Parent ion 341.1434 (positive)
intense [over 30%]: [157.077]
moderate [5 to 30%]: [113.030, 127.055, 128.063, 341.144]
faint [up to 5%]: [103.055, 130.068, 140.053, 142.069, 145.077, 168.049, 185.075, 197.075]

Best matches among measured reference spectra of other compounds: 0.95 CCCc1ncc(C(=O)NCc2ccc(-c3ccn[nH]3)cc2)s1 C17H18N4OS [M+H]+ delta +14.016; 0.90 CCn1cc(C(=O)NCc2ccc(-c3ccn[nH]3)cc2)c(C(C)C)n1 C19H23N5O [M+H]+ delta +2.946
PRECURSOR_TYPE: [M+H]+
Formula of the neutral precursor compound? C18H20N4OS
Fragment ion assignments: 157.077 C10H9N2+; 142.069 C7H12NS+; 113.030 C5H7NS+
Best-matching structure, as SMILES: CCCc1nc(C)c(C(=O)NCc2ccc(-c3ccn[nH]3)cc2)s1
Instrument: Bruker timsTOF Pro 2
Energy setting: stepped 20/40/60 eV
CCS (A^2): 191.9
